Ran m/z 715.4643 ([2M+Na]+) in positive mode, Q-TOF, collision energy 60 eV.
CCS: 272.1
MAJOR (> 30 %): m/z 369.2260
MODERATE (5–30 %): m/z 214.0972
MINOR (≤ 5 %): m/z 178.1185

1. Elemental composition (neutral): C19H30N4O2
2. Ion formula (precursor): C38H60N8NaO4+
3. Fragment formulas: 369.2260 C19H30N4NaO2+; 214.0972 C12H12N3O+
4. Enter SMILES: O=C(NCc1ccn(C2CCCC2)n1)N1CCC(C2CCCO2)CC1
